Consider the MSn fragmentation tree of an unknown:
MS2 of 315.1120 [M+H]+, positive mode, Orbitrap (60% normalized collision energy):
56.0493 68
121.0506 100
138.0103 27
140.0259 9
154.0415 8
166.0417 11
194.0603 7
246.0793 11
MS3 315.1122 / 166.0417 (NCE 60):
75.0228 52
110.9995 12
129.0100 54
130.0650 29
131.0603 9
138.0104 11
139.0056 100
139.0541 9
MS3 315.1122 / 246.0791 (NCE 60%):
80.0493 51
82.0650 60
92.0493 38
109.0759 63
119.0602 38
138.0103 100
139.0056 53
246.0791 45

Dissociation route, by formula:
C15H16ClN6+, minus C6H7N5 gives C9H9ClN+
Empirical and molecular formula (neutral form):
C15H15ClN6
2D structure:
Clc1ccc(N2CCN(c3ccc4nncn4n3)CC2)cc1
Best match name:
1-(4-chlorophenyl)-4-{[1,2,4]triazolo[4,3-b]pyridazin-6-yl}piperazine
